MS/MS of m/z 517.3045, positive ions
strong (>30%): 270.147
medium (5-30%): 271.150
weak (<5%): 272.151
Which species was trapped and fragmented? [2M+Na]+. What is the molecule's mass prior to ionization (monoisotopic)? 247.1572. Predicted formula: C15H21NO2. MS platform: Bruker timsTOF Pro 2. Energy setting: 20 eV. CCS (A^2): 227.3.
